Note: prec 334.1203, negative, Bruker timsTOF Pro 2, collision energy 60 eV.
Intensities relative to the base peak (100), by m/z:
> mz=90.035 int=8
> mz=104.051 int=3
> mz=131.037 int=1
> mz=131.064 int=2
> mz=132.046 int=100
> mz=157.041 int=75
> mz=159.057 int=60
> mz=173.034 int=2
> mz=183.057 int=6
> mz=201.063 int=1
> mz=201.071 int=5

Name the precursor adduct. [M-H]-. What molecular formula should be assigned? C19H17N3O3. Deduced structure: Cc1ccc2oc(C(=O)Nc3ccc4c(c3)CCCC(=O)N4)cc2n1. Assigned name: 5-methyl-N-(2-oxo-2,3,4,5-tetrahydro-1H-1-benzazepin-7-yl)furo[3,2-b]pyridine-2-carboxamide.
